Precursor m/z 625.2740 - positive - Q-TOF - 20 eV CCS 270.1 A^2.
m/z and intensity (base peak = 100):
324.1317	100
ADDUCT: [2M+Na]+
NEUTRAL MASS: 301.1426
FORMULA: C16H19N3O3
FRAGMENTS: 324.1317 C16H19N3NaO3+
